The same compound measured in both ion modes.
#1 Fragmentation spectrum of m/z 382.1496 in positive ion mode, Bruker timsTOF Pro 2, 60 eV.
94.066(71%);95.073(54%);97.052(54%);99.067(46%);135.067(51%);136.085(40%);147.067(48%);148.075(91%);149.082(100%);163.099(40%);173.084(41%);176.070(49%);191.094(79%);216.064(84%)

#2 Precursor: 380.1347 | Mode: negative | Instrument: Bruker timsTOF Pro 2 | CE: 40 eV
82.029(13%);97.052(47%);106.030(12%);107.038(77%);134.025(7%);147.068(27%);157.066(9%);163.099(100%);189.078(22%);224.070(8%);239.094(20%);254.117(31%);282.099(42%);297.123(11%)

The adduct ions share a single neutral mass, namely 381.1423 from 382.1496 as [M+H]+, 381.1420 from 380.1347 as [M-H]-.
What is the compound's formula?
C17H18F3N5O2
Fragment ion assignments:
from the [M+H]+ precursor, 216.064 C10H9F3NO+, 176.070 C10H10NO2+, 149.082 C7H9N4+, 148.075 C9H10NO+, 147.067 C7H7N4+
2D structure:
CC1=C(C(=O)Nc2ccc(OCC(F)(F)F)cc2)C(C)n2ncnc2N1C
